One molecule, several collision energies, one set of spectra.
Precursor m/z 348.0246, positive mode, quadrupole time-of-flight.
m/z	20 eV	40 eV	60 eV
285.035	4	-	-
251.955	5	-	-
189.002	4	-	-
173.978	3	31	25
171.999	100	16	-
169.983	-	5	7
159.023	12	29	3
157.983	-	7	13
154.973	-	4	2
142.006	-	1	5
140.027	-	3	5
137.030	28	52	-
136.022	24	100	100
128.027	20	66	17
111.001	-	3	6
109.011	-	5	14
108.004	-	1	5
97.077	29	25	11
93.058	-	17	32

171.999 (C7H7ClNS+) dominates at low energy and 136.022 (C7H6NS+) at high energy.
{"adduct": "[M+H]+", "fragments": "173.978 C6H5ClNOS+; 171.999 C7H7ClNS+; 159.023 C5H7N2O2S+; 157.983 C6H5ClNS+; 137.030 C7H7NS+; 136.022 C7H6NS+; 128.027 C6H7ClN+; 109.011 C6H5S+", "formula": "C12H14ClN3O3S2", "smiles": "CCn1cc(S(=O)(=O)Nc2cccc(Cl)c2S(C)=O)cn1"}
